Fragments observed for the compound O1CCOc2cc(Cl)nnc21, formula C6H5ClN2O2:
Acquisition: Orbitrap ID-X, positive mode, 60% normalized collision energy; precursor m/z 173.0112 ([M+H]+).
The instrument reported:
ProductMz = 146.9953, 73.9789, 72.9836, 68.0128, 119.0004, 86.9629, 66.0209, 128.9847, 173.0111
intensity = 100, 46, 24, 13, 6, 5, 5, 4, 4
annotation = C4H4ClN2O2+, -, -, -, C3H4ClN2O+, -, C3H2N2+, C4H2ClN2O+, C6H6ClN2O2+
